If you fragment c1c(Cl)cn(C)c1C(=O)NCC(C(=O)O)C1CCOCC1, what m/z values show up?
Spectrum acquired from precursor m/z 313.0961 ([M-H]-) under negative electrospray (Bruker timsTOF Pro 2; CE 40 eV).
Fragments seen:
#Peak m/z,Height,Ion
157.0176,100,C6H6ClN2O-
143.0716,30,C7H11O3-
114.0112,25,C5H5ClN-
125.0602,3,C7H9O2-
Ion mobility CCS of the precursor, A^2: 176.5
